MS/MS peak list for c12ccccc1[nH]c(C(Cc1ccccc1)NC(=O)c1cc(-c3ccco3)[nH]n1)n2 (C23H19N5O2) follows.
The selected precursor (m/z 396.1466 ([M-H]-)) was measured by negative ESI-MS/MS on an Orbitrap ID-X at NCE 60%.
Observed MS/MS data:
41.9980: 899 CNO-; 65.0138: 107 C3HN2-; 92.0135: 63; 105.0451: 121 C6H5N2-; 117.0451: 375 C7H5N2-; 131.0817: 69; 132.0323: 54; 133.0400: 559 C7H5N2O-; 144.0559: 1000 C8H6N3-; 176.0457: 135 C8H6N3O2-; 217.0764: 53 C15H9N2-; 219.0920: 948 C15H11N2-
